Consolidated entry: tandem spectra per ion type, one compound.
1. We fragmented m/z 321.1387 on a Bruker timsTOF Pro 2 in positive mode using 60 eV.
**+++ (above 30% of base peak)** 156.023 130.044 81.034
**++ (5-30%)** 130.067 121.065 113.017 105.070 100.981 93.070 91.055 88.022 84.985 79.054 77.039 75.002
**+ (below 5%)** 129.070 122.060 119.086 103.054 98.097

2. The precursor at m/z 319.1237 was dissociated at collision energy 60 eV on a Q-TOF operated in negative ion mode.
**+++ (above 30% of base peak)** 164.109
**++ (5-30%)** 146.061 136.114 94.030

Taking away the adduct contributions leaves 320.1314 from 321.1387 as [M+H]+, 320.1310 from 319.1237 as [M-H]-.
1. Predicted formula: C15H20N4O2S
2. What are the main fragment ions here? from the [M-H]- precursor, 164.109 C10H14NO-, 146.061 C9H8NO-, 136.114 C9H14N-, 94.030 C5H4NO-
3. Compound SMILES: CCc1nnc(NC(=O)N2CCC(C)CC2c2ccco2)s1
4. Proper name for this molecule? N-(5-ethyl-1,3,4-thiadiazol-2-yl)-2-(furan-2-yl)-4-methylpiperidine-1-carboxamide
